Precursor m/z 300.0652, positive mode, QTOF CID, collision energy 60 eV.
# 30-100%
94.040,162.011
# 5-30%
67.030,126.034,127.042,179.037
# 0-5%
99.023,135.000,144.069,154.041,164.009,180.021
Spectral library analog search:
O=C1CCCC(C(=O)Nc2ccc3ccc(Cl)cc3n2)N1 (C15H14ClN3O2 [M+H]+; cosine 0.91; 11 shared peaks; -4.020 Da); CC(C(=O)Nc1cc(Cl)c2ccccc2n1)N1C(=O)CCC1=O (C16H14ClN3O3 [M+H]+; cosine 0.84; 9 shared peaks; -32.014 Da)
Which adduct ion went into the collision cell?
[M+H]+
Calculate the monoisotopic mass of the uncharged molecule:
299.0574
What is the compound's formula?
C14H10ClN5O
Top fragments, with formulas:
179.037 C9H8ClN2+; 162.011 C9H5ClN+; 94.040 C4H4N3+
Structure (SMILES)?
N(C(=O)c1nccnc1N)c1ccc2c(Cl)cccc2n1
